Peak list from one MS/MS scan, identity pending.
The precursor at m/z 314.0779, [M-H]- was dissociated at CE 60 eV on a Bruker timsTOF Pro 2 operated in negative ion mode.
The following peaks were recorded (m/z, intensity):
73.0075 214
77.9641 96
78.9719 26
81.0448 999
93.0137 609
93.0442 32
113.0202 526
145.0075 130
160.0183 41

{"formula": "C13H15F2N3O2S", "smiles": "Cn1nccc1S(=O)(=O)NC(C)(C)c1ccc(F)c(F)c1"}
